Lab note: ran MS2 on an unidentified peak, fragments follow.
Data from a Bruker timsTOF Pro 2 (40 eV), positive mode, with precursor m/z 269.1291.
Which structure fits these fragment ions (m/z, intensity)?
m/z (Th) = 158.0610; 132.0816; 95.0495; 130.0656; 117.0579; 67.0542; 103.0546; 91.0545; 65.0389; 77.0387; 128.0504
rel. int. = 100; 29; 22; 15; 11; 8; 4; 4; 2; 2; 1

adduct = [M+H]+
formula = C16H16N2O2
smiles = Cn1cc(C(=O)NCCc2ccco2)c2ccccc21
